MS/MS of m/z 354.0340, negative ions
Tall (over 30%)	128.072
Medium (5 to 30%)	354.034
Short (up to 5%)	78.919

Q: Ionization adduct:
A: [M-H]-
Q: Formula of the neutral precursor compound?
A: C15H18BrNO4
Q: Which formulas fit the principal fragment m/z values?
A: 128.072 C6H10NO2-
Q: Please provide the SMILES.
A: COc1ccc(Br)cc1CC(=O)N1CCCC(C(=O)O)C1
Q: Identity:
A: 1-[2-(5-bromo-2-methoxyphenyl)acetyl]piperidine-3-carboxylic acid
Q: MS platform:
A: Bruker timsTOF Pro 2
Q: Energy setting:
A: stepped 20/40/60 eV
Q: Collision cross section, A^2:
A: 183.3
